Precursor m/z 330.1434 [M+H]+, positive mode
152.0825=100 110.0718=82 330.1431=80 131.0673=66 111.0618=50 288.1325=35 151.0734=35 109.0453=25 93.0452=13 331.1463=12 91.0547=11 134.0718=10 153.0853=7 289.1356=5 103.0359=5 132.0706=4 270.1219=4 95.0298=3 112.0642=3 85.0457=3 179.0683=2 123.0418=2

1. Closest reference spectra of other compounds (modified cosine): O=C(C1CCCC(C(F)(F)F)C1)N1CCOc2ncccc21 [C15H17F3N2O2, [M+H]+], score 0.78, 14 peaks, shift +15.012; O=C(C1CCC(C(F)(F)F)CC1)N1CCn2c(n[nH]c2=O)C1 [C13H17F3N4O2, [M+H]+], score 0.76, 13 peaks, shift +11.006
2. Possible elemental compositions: C11H20N7O3P (-1.2 ppm), C12H20ClN7O2 (-1.8 ppm), C15H18F3N3O2 (+3.1 ppm), C13H26F2NO2PS (-8.7 ppm); 48 CHNOPSFCl formulas within 10 ppm
3. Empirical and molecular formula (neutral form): C15H18F3N3O2
4. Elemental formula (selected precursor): C15H19F3N3O2+
5. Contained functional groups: amide, pyridine, trifluoromethyl
6. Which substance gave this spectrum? N-(3-acetamidopyridin-2-yl)-3-(trifluoromethyl)cyclohexane-1-carboxamide
7. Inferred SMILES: CC(=O)Nc1cccnc1NC(=O)C1CCCC(C(F)(F)F)C1
8. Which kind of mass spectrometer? Bruker timsTOF Pro 2
9. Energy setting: stepped 20/40/60 eV
10. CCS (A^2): 173.3
